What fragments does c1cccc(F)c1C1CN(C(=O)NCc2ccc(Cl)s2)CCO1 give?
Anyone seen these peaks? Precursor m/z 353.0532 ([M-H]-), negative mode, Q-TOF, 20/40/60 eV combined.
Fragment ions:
over 30% at m/z 84.046 180.083.
5 to 30% at m/z 95.031 110.007 137.041 142.067 150.072 317.077 353.052.
up to 5% at m/z 66.036 109.046 160.075.
CCS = 183.2
